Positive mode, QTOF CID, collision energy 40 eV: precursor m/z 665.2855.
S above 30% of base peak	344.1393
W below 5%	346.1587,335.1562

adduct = [2M+Na]+
formula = C19H19N3O2
precursor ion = C38H38N6NaO4+
